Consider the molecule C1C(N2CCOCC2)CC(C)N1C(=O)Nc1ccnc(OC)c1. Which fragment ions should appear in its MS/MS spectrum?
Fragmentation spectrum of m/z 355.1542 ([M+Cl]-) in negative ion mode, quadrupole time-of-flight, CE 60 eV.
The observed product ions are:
> 30 %: 108.0326; 123.0562
5–30 %: 132.0610; 135.0143
